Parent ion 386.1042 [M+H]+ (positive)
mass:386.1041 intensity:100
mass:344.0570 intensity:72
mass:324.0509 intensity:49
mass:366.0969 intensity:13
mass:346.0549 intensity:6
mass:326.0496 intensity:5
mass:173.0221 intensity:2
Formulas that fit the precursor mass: C17H21Cl2N3O3 (+2.4 ppm), C18H18F3NO3S (+2.5 ppm), C16H21ClN3O4P (+2.9 ppm); 146 CHNOPSFCl formulas within 10 ppm. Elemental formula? C18H18F3NO3S. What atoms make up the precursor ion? C18H19F3NO3S+. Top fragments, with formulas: 366.0969 C18H18F2NO3S+, 344.0570 C15H13F3NO3S+, 324.0509 C15H12F2NO3S+. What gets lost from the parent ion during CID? FH (hydrogen fluoride) to 366.0969, C3H6 (propene) to 344.0570. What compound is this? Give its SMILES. CC(C)N(C(=O)c1cccc(C(F)(F)F)c1)c1ccc(S(C)(=O)=O)cc1. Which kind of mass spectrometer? Bruker timsTOF Pro 2. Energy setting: 20 eV. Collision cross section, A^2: 192.8.
